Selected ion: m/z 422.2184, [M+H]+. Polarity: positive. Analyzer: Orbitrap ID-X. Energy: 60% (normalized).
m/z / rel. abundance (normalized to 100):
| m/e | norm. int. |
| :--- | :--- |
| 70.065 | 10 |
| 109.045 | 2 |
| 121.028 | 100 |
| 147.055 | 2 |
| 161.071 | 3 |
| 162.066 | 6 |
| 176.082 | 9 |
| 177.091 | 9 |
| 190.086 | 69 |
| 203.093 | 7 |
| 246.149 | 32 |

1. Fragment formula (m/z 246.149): C15H20NO2+
2. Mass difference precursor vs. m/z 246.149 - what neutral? C8H8N4O
3. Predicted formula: C23H27N5O3
4. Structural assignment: CCCCOc1ccc(C(=O)N2CCN(c3nc4ccncc4n(C)c3=O)CC2)cc1
5. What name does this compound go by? 2-[4-(4-BUTOXYBENZOYL)PIPERAZIN-1-YL]-4-METHYL-3H,4H-PYRIDO[3,4-B]PYRAZIN-3-ONE
